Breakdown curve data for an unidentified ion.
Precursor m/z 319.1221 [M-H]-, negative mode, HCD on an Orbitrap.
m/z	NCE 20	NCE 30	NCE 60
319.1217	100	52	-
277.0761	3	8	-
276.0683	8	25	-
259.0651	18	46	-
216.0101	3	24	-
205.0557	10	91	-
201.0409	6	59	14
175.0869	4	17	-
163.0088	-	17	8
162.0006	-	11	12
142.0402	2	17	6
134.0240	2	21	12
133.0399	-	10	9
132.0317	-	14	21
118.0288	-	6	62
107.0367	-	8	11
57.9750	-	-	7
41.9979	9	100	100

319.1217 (C15H19N4O2S-) is most intense at low collision energy but is overtaken by 41.9979 (CNO-) at high collision energy.
Top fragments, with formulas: 276.0683 C12H12N4O2S-; 259.0651 C12H11N4OS-; 201.0409 C9H5N4O2-; 41.9979 CNO-. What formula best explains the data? C15H20N4O2S. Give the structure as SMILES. S(CCC)c1n[nH]c(=O)nc1Nc1ccccc1OC(C)C.
